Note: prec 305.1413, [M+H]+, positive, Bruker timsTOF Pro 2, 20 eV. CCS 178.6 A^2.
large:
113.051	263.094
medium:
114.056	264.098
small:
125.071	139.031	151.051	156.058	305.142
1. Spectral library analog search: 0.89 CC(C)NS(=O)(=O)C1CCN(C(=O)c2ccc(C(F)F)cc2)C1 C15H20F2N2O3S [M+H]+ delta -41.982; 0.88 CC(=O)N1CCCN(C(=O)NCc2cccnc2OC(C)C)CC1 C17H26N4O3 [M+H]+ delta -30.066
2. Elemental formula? C15H17FN4O2
3. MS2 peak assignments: 263.094 C12H12FN4O2+, 139.031 C6H4FN2O+, 113.051 C5H6FN2+
4. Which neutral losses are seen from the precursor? C3H6 (propene) to 263.094
5. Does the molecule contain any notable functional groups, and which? urea; pyridine; aryl fluoride
6. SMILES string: CC(C)Oc1ccc(CNC(=O)Nc2ccncc2F)cn1
